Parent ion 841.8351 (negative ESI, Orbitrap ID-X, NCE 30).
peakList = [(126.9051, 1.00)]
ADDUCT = [M+Cl]-
FORMULA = C18H24I3N3O9
DIAGNOSTIC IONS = 126.9051 = iodide
RDBE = 7
SMILES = O=C(NCC(O)CO)c1c(I)c(C(=O)NCC(O)CO)c(I)c(N(CCO)C(=O)CO)c1I
NAME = ioversol
